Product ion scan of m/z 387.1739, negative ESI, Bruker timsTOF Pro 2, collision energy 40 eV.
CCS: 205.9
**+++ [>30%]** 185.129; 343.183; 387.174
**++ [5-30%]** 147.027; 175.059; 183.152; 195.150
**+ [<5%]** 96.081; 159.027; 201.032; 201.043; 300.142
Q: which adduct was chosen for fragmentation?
[M-H]-
Formulas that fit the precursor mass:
C22H29O4P (+2.1 ppm), C21H28N2O3S (-2.3 ppm), C12H30FN6O3PS (-2.6 ppm), C17H28N2O8 (-8.7 ppm), C19H33ClN2S2 (+9.8 ppm); 98 CHNOPSFCl formulas within 10 ppm
Write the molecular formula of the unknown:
C21H28N2O3S
Output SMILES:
CN(CC(=O)O)C1CCCN(C(=O)CCCc2csc3ccccc23)CC1
Record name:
2-({1-[4-(1-benzothiophen-3-yl)butanoyl]azepan-4-yl}(methyl)amino)acetic acid
